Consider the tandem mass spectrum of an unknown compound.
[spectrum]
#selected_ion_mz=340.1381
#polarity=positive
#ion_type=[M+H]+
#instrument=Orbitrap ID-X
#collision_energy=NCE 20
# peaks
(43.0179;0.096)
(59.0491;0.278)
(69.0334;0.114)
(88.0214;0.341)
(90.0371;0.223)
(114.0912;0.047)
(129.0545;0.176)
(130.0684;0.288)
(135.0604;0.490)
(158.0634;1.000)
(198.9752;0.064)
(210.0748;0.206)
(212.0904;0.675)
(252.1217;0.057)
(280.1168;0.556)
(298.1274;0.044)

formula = C17H22FNO3S
smiles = CC(=O)OC(C)(C)C(=O)N1CCSC(c2ccccc2F)CC1
